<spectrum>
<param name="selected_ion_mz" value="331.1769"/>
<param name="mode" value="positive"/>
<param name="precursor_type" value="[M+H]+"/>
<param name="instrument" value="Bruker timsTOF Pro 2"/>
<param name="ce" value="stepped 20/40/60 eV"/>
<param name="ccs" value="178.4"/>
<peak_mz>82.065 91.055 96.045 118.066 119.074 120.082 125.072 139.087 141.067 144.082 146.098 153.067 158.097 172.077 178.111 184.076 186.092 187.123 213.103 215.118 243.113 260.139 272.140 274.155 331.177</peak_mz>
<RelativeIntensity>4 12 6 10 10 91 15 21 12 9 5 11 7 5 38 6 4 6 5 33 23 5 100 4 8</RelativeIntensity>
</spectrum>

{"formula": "C17H22N4O3", "groups": "amide; aniline nitrogen; benzene ring; pyrimidine", "smiles": "Cc1cccc(N(CCC(N)=O)Cc2cc(=O)n(C)c(=O)n2C)c1"}
